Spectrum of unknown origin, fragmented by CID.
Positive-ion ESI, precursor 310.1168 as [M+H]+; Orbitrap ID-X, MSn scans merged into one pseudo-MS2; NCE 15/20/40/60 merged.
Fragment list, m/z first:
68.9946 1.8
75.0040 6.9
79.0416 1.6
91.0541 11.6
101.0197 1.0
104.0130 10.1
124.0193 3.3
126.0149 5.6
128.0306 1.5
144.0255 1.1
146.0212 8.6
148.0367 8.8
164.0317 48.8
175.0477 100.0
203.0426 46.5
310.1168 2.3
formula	C15H14F3N3O
smiles	O=C(CNc1ccc(C(F)(F)F)cn1)NCc1ccccc1
